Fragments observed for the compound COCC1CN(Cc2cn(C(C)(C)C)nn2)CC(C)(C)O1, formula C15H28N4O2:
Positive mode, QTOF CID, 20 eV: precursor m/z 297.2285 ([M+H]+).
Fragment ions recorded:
297.229 999 C15H29N4O2+
269.223 37
241.166 644 C11H21N4O2+
213.160 104
172.133 91 C9H18NO2+
169.108 43 C7H13N4O+
160.134 40 C8H18NO2+
110.097 47 C7H12N+
CCS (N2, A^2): 176.8
